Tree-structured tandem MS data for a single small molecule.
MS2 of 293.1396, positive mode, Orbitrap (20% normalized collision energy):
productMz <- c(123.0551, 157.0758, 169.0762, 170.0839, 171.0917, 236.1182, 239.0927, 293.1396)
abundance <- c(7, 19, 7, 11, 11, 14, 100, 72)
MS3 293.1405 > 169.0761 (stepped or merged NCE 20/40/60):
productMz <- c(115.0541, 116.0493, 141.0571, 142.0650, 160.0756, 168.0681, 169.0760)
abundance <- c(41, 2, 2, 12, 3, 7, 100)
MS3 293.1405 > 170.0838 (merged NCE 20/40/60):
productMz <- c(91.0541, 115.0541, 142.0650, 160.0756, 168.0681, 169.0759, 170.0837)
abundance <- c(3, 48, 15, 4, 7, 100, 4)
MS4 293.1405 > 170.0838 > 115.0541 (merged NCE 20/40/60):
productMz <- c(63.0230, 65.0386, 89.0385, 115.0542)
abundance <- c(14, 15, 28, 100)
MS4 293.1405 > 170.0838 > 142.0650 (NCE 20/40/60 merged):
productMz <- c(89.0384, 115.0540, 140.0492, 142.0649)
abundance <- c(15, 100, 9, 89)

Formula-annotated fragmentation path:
C17H17N4O+ -(C6H8N2O)-> C11H9N2+
C17H17N4O+ -(C6H7N2O)-> C11H10N2+ -(CH2N)-> C10H8N+
Ion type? [M+H-H2O]+
Which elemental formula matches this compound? C17H18N4O2
Give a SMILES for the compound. OC(c1ccccc1)c1cnn(Cc2nc(CC3CC3)no2)c1
